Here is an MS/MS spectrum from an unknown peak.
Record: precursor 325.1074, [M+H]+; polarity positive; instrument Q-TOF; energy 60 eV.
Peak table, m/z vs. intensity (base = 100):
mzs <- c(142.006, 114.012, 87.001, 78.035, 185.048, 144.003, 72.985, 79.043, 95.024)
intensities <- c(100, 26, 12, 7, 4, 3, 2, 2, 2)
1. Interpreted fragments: 142.006 C6H5ClNO+; 114.012 C5H5ClN+; 78.035 C5H4N+
2. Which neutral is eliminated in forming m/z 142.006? C8H13N3O2
3. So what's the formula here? C14H17ClN4O3
4. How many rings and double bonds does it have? 8
5. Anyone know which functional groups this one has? ester; amide; imidazole; aryl chloride
6. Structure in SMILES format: CCOC(=O)c1cn(CCNC(=O)c2cc(Cl)cn2C)cn1
